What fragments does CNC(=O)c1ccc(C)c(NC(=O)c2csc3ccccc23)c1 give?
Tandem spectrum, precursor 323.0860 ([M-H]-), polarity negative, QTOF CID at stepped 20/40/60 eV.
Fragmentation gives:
HIGH, over 30%: 133.0118 [C8H5S-]; 189.0670 [C10H9N2O2-]; 323.0865 [C18H15N2O2S-]
MID, 5 to 30%: 132.0457 [C8H6NO-]
Ion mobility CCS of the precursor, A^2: 180.9
